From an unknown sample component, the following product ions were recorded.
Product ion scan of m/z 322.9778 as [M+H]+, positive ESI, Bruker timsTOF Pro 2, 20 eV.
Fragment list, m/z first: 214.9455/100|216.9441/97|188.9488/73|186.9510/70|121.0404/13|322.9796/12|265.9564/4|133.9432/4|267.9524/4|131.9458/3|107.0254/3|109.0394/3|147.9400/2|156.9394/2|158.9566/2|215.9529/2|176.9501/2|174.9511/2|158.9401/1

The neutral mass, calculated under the [M+H]+ assumption, is 322.9778 - 1.0073 = 321.9705 Da.
Allowing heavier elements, C11H7BrN4O3 fits at +1.2 ppm (RDBE 10).
Diagnostic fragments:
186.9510 C5H4BrN2O+, loss of C6H4N2O2
121.0404 C6H5N2O+, loss of C5H3BrN2O2
107.0254 C5H3N2O+, loss of C6H5BrN2O2
Substructure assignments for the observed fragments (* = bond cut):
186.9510 *Cn1cncc(Br)c1=O
107.0254 *Cn1cncc(*)c1=O
Identified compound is 5-bromo-3-{[3-(furan-2-yl)-1,2,4-oxadiazol-5-yl]methyl}-3,4-dihydropyrimidin-4-one; C11H7BrN4O3; O=c1c(Br)cncn1Cc1nc(-c2ccco2)no1
